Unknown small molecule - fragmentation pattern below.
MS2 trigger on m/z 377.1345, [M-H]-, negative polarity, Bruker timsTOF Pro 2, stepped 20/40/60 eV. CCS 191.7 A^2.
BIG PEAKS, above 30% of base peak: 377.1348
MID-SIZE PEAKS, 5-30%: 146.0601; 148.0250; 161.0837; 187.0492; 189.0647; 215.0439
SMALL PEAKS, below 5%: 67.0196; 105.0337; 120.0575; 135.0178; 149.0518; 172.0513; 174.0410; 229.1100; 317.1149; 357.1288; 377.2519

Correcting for [M-H]-, the parent compound comes out at 377.1345 + 1.0073 = 378.1418 Da.
Formula: C17H17F3N6O, +0.5 ppm, RDBE 11 (one of 123 candidates at 10 ppm).
Observed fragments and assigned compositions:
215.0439 C9H6F3N2O-, loss of C8H10N4
189.0647 C8H8F3N2-, loss of C9H8N4O
187.0492 C8H6F3N2-, loss of C9H10N4O
161.0837 C8H9N4-, loss of C9H7F3N2O
149.0518 C8H6FN2-, loss of C9H10F2N4O
Pieces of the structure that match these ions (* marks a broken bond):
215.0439 *C(=O)C1CCn2c(cnc2C(F)(F)F)C1
189.0647 *C1CCn2c(cnc2C(F)(F)F)C1
187.0492 *C1CCn2c(cnc2C(F)(F)F)C1
161.0837 *Nc1cnc2c(c1)c(C)nn2C
Pretty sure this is Cc1nn(C)c2ncc(NC(=O)C3CCn4c(cnc4C(F)(F)F)C3)cc12 - formula checks out as C17H17F3N6O.
